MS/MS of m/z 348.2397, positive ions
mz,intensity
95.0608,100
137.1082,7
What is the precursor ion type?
[M+H]+
Formula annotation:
C18H29N5O2
Write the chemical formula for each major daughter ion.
137.1082 C8H13N2+; 95.0608 C5H7N2+
Functional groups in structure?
methoxy, secondary amine, pyrazole
Annotated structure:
COCCn1cc(C2OCCC2NCc2cn(C(C)C)nc2C)cn1
Instrument:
Bruker timsTOF Pro 2
Which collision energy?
60 eV
CCS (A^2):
189.3
